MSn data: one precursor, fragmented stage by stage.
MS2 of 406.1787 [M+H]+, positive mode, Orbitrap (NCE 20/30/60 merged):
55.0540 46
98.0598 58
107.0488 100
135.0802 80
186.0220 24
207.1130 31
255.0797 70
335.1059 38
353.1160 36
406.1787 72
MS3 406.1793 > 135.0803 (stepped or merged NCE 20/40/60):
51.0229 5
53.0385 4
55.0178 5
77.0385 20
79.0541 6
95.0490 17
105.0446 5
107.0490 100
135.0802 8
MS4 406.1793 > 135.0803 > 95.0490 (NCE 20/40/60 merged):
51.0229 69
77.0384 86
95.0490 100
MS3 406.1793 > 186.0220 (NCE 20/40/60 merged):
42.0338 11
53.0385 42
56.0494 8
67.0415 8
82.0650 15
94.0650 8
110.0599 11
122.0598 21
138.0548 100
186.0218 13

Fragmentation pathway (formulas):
C20H28N3O4S+ -(C11H17N3O3S)-> C9H11O+ -(C3H4)-> C6H7O+
C20H28N3O4S+ -(C13H20N2O)-> C7H8NO3S+
FORMULA	C20H27N3O4S
NAME	N-[(4-ETHOXYPHENYL)METHYL]-1,2-DIMETHYL-5-(PYRROLIDINE-1-CARBONYL)-1H-PYRROLE-3-SULFONAMIDE
SMILES	CCOc1ccc(CNS(=O)(=O)c2cc(C(=O)N3CCCC3)n(C)c2C)cc1
